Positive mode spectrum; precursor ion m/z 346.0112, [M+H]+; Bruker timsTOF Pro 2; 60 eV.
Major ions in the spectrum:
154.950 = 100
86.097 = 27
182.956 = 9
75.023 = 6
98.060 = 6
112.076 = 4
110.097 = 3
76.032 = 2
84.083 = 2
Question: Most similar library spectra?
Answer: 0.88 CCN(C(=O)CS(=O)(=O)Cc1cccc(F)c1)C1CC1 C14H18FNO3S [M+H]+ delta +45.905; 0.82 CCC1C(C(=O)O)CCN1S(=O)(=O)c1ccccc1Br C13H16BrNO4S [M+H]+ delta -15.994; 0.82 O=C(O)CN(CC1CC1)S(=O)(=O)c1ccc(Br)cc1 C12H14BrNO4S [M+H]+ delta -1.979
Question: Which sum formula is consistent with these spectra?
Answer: C13H16BrNO3S
Question: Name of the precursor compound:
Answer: 2-(4-bromobenzenesulfonyl)-N-cyclopropyl-N-ethylacetamide
Question: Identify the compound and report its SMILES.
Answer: C(C(=O)N(CC)C1CC1)S(=O)(=O)c1ccc(Br)cc1
